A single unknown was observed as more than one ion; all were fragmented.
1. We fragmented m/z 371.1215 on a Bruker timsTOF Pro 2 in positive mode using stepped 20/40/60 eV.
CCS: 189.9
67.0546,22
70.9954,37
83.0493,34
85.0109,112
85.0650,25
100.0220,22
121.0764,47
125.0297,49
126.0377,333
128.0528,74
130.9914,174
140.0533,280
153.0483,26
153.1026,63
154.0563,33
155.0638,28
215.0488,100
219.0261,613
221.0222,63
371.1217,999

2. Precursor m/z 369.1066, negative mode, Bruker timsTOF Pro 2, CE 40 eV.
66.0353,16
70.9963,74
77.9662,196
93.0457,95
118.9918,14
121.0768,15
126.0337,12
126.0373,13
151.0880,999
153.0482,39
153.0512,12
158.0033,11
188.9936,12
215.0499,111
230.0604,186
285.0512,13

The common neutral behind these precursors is 370.1142 from 371.1215 as [M+H]+, 370.1139 from 369.1066 as [M-H]-.
1. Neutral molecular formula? C15H22N4O3S2
2. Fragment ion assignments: from the [M+H]+ precursor, 215.0488 C8H11N2O3S+; 140.0533 C7H10NS+; 130.9914 C3H3N2O2S+; 128.0528 C6H10NS+; 126.0377 C6H8NS+
3. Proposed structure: CCc1nc(CCNS(=O)(=O)c2cnn(C3CCOCC3)c2)cs1
